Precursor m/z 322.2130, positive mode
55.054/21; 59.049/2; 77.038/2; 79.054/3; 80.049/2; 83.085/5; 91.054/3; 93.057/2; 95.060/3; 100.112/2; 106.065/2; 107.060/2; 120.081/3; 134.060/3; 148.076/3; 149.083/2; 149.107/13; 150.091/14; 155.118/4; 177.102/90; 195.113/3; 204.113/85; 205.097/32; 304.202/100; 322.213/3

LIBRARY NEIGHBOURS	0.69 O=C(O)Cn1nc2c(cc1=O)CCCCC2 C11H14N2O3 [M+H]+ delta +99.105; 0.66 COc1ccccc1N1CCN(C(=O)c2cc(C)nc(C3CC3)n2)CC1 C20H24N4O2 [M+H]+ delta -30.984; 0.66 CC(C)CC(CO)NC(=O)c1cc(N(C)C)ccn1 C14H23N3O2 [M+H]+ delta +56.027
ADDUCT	[M+H]+
CANDIDATE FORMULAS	C17H27N3O3 (+1.5 ppm), C12H28ClN7O (+4.2 ppm), C16H32ClNO3 (-4.2 ppm), C11H28N7O2P (+4.7 ppm); 8 CHNOPSFCl formulas within 5 ppm
FORMULA	C17H27N3O3
FRAGMENTS	304.202 C17H26N3O2+; 205.097 C11H13N2O2+; 204.113 C11H14N3O+; 177.102 C10H13N2O+; 55.054 C4H7+
NEUTRAL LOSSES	H2O (water) to 304.202
SMILES	c12nn(CC(=O)NC(CO)C(C)CC)c(=O)cc1CCCCC2
INSTRUMENT	Orbitrap ID-X, MSn scans merged into one pseudo-MS2
COLLISION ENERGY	merged NCE 15/20/40/60
